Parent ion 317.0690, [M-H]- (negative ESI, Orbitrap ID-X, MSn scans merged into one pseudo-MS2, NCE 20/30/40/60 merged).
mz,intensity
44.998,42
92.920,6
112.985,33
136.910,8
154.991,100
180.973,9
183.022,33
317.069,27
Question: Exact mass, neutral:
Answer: 318.0771
Question: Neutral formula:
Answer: C16H15ClN2O3
Question: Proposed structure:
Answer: Cc1ccncc1NC(=O)Cc1cc(Cl)c2c(c1)OCCO2
